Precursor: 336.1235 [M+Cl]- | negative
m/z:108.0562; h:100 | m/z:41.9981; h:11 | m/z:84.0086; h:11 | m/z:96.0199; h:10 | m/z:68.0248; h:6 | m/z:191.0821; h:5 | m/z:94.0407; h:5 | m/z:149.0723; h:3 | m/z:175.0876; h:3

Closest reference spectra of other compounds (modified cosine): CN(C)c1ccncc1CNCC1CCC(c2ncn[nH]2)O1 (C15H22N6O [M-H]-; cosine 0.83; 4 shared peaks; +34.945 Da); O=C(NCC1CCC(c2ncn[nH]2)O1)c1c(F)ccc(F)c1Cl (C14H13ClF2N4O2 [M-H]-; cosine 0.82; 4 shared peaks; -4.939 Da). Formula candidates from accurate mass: C15H19N5O2 (+0.7 ppm), C11H24FNO7 (+1.4 ppm), C15H27NOS2 (+2.3 ppm), C12H20FN5O3 (-3.1 ppm), C10H20ClN9 (+3.6 ppm); 10 CHNOPSFCl formulas within 5 ppm. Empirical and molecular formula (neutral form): C15H19N5O2. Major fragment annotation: 108.0562 C5H6N3-; 96.0199 C3H2N3O-; 84.0086 C3H2NO2-; 68.0248 C2H2N3-; 41.9981 CNO-. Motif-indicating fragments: 41.9981 = cyanate. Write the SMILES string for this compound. c1nccc(C(=O)NCC2CCC(c3ncn[nH]3)O2)c1CC. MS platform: Orbitrap ID-X. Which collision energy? NCE 60%.
